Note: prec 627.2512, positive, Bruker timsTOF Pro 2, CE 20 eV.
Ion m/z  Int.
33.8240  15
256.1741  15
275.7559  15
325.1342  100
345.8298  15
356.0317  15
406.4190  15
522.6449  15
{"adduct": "[2M+Na]+", "formula": "C14H18N6S"}
